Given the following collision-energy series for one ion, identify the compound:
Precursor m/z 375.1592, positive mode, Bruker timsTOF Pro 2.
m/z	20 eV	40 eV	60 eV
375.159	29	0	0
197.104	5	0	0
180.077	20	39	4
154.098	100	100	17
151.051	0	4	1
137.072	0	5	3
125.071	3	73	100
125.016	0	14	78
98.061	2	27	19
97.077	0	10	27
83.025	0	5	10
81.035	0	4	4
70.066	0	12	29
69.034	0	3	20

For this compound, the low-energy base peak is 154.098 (C7H12N3O+) and the high-energy base peak is 125.071 (C6H9N2O+).
Precursor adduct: [M+H]+
Annotate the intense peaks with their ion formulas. 180.077 C8H10N3O2+, 154.098 C7H12N3O+, 125.071 C6H9N2O+, 125.016 C7H6Cl+, 98.061 C5H8NO+, 97.077 C5H9N2+, 70.066 C4H8N+, 69.034 C4H5O+
State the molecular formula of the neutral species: C19H23ClN4O2
Putative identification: N-[3-(4-chlorophenyl)cyclopentyl]-3-(3-methyl-1,2,4-oxadiazol-5-yl)pyrrolidine-1-carboxamide
Any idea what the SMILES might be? Cc1noc(C2CCN(C(=O)NC3CCC(c4ccc(Cl)cc4)C3)C2)n1
